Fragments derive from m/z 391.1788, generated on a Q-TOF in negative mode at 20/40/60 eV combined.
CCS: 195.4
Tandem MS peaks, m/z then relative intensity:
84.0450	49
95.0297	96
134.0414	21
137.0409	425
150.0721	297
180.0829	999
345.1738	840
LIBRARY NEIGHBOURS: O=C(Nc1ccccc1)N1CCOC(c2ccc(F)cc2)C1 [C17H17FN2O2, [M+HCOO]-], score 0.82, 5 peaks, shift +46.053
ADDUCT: [M+HCOO]-
NEUTRAL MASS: 346.1805
CANDIDATE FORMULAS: C18H23FN4O2 (+0.3 ppm), C20H27ClN2O (-1.7 ppm), C17H27FO6 (+4.1 ppm), C20H26O5 (+7.4 ppm); 42 CHNOPSFCl formulas within 10 ppm
FORMULA: C18H23FN4O2
NEUTRAL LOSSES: CH2O2 (formic acid from the adduct) to 345.1738
RDBE: 9
SMILES: Cc1nn(C)cc1C(C)NC(=O)N1CCOC(c2cccc(F)c2)C1
